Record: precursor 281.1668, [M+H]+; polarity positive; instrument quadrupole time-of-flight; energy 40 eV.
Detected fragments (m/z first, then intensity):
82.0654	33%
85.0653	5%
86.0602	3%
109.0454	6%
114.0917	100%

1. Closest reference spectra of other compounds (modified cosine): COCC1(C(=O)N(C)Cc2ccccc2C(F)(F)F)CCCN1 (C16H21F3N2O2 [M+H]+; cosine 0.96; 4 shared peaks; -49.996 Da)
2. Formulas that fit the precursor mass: C17H25ClO (+0.5 ppm), C8H21FN8S (+0.5 ppm), C15H21FN2O2 (+2.9 ppm), C14H26ClFO2 (-3.6 ppm), C18H20N2O (+7.0 ppm); 13 CHNOPSFCl formulas within 10 ppm
3. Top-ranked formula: C15H21FN2O2
4. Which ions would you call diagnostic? 109.0454 = fluorobenzyl
5. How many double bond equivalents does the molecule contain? 6
6. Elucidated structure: COCC1(C(=O)N(C)Cc2ccccc2F)CCCN1
